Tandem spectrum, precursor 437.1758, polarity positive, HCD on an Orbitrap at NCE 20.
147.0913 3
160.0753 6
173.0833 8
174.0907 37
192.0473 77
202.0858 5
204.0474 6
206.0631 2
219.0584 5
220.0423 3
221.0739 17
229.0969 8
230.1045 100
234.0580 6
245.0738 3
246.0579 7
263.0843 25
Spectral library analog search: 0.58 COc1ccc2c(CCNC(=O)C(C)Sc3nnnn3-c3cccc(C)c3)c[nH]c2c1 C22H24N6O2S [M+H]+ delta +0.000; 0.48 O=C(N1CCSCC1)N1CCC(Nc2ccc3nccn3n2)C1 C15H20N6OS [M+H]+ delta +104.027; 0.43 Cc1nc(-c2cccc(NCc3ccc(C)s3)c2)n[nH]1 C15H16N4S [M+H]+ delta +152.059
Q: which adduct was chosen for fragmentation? [M+H]+
Which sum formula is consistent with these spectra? C22H24N6O2S
What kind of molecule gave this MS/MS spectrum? Tetrazoles
Structure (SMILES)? S(CC(=O)NCCc1c[nH]c2cc(OC)ccc12)c1nnnn1-c1ccccc1CC
Name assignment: 2-[1-(2-ethylphenyl)tetrazol-5-yl]sulfanyl-N-[2-(6-methoxy-1H-indol-3-yl)ethyl]acetamide
